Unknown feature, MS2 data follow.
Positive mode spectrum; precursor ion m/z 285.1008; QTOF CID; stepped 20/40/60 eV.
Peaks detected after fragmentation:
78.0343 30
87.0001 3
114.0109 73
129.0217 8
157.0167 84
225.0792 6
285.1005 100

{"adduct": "[M+H]+", "formula": "C13H17ClN2O3", "smiles": "C(CC)(CC)(CC(=O)O)NC(=O)c1ccncc1Cl"}
